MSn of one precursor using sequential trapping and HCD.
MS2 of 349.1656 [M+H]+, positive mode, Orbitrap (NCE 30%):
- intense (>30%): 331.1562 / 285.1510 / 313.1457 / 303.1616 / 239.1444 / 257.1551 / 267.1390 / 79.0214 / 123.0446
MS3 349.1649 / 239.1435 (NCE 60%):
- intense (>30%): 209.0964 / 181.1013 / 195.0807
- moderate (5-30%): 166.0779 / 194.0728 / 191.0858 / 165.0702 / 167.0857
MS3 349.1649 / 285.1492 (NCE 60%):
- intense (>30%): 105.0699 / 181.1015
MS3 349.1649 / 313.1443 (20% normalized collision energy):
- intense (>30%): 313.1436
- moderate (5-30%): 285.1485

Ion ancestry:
C19H25O6+, minus C2H6O5 gives C17H19O+
C19H25O6+, minus CH4O3 gives C18H21O3+
C19H25O6+, minus H4O2 gives C19H21O4+
{"formula": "C19H24O6", "class": "Lipids and lipid-like molecules > Steroids and steroid derivatives > Steroid lactones", "smiles": "CC1=CC(=O)C(O)C2(C)C1CC(=O)C1(C)C3C(=O)OC(C3C)C(O)C12", "name": "Eurycomalactone"}
